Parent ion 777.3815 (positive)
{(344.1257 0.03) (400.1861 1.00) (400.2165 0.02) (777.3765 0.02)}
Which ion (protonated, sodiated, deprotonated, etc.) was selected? [2M+Na]+
Predicted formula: C20H23N7O
Fragment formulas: 400.1861 C20H23N7NaO+
Molecular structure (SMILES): Cc1cc(C)cc(-n2ncc3c(=O)n(Cc4ncnn4C(C)(C)C)cnc32)c1
Instrument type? Bruker timsTOF Pro 2
Which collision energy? 20 eV
Collision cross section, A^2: 271.0
